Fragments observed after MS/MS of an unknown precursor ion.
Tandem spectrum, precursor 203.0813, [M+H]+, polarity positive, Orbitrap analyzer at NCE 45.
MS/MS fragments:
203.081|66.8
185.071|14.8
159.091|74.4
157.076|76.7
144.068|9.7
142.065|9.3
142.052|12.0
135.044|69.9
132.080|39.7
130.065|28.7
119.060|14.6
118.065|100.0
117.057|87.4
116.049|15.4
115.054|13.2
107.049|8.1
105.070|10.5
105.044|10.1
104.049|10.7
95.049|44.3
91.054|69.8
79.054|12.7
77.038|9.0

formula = C11H10N2O2
smiles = Cc1ccn(-c2ccccc2C(=O)O)n1
